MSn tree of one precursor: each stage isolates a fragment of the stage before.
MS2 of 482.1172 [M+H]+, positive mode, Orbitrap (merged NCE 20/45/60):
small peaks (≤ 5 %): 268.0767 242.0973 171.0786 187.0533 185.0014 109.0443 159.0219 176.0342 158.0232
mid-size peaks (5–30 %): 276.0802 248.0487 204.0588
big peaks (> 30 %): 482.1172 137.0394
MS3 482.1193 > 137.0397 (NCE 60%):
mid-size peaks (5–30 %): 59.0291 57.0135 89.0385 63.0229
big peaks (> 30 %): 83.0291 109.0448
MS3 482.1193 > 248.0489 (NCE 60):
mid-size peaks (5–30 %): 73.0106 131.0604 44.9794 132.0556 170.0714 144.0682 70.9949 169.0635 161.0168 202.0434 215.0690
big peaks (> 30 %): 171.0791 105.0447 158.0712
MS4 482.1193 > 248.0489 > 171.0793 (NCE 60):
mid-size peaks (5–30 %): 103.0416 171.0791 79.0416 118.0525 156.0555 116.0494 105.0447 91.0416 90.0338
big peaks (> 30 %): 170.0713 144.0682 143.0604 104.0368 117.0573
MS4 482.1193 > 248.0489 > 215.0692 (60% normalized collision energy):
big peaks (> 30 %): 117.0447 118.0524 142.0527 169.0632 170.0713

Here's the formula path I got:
C24H21FN3O5S+ -(C16H15N3O4S)-> C8H6FO+
C24H21FN3O5S+ -(C13H11FO3)-> C11H10N3O2S+ -(HS)-> C11H9N3O2+
Question: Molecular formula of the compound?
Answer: C24H20FN3O5S
Question: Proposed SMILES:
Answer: CCOC(=O)c1sc(N2C(=O)C(=O)C(=C(O)c3ccc(C)c(F)c3)C2c2cccnc2)nc1C
